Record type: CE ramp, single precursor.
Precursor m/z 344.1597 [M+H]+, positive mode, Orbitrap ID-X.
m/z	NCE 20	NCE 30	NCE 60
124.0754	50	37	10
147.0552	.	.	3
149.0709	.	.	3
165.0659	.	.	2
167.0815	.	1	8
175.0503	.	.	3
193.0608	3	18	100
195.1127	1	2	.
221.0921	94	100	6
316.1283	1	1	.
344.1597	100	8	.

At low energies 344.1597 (C18H22N3O4+) dominates the spectrum; 193.0608 (C9H9N2O3+) does so at high energies.
FRAGMENTS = 221.0921 C11H13N2O3+; 193.0608 C9H9N2O3+; 124.0754 C7H10NO+
FORMULA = C18H21N3O4
SMILES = CCOC(=O)c1cc(NC(=O)Nc2cccc(OC)c2)c(C)nc1C
